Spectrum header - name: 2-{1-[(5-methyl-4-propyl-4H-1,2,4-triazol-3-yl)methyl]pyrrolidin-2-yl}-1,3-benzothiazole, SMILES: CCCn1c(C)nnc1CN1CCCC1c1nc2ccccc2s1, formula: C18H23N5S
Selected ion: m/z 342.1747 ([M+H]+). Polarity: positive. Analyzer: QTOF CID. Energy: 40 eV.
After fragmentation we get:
82.066 16
136.022 33
138.103 21
173.030 4
186.038 8
188.053 100
207.161 5
217.080 48
Ion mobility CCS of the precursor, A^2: 182.2
